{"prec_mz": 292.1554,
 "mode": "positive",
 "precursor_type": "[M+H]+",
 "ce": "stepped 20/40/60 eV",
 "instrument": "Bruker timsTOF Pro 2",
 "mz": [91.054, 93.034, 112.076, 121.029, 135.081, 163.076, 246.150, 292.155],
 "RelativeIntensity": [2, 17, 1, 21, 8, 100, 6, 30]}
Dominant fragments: 163.076 C10H11O2+, 121.029 C7H5O2+, 93.034 C6H5O+
Which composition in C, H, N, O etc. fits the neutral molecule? C16H21NO4
Calculate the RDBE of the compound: 7
Compound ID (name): 3-methyl-1-(3-propoxybenzoyl)pyrrolidine-3-carboxylic acid
Structure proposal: CCCOc1cccc(C(=O)N2CCC(C)(C(=O)O)C2)c1
